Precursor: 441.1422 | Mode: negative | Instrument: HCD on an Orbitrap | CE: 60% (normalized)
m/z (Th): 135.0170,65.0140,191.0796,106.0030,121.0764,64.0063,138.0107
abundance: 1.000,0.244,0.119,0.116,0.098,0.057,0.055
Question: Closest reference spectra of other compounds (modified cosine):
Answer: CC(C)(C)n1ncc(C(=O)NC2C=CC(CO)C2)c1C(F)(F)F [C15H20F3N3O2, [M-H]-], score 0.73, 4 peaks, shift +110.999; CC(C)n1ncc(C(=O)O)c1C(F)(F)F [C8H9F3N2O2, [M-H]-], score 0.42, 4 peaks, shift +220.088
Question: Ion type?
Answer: [M+Cl]-
Question: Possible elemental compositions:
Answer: C19H21F3N6O (-0.2 ppm), C21H24F6O (-0.8 ppm), C12H30N4O9S (-1.4 ppm), C17H30ClF3O5 (-1.4 ppm); 68 CHNOPSFCl formulas within 5 ppm
Question: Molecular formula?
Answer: C19H21F3N6O
Question: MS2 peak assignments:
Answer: 191.0796 C8H10F3N2-, 135.0170 C4H2F3N2-
Question: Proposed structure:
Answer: FC(F)(F)c1c(C(=O)Nc2ccc(-n3nc(C)cc3C)nc2)cnn1C(C)(C)C
